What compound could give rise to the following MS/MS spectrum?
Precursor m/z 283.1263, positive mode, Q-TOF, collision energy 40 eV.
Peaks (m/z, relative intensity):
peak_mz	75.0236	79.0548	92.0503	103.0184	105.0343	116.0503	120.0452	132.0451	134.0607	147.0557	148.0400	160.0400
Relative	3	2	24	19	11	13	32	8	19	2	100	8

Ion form [M+H]+; neutral M computed as 283.1263 - 1.0073 = 282.1190.
Accurate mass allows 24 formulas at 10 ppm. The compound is C14H16F2N2O2 (+3.7 ppm, 7 rings plus double bonds).
Subformula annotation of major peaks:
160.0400 C9H6NO2+, loss of C5H11F2N
148.0400 C8H6NO2+, loss of C6H11F2N
103.0184 C7H3O+, loss of C7H14F2N2O
Pieces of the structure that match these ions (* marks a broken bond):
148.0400 *C(=O)c1cccc(C(N)=O)c1
Solution: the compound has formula C14H16F2N2O2 and SMILES CC1(CC(F)F)CN(C(=O)c2cccc(C(N)=O)c2)C1.
